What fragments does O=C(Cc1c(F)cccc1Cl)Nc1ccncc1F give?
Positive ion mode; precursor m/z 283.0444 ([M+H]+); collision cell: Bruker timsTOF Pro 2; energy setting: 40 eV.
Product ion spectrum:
strong (>30%): 113.051
medium (5-30%): 143.006
weak (<5%): 96.025
